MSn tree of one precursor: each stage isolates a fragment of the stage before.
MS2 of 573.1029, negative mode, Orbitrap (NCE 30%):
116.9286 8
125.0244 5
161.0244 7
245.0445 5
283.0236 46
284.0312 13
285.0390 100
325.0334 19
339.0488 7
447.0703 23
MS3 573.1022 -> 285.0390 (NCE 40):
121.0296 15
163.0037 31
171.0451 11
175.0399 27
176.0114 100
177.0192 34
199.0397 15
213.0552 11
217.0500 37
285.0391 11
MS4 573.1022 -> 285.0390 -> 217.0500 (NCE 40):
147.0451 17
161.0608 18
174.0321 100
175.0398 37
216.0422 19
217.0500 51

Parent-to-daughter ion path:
C30H21O12- -(C15H12O6)-> C15H9O6- -(C3O2)-> C12H9O4-
Q: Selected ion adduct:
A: [M-H]-
Q: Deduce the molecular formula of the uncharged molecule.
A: C30H22O12
Q: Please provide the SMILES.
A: O=C1Oc2cc(O)c3c(c2C12c1c(O)cc(O)cc1OC2c1ccc(O)c(O)c1)OC(c1ccc(O)c(O)c1)C(O)C3
Q: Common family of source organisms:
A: Pinaceae
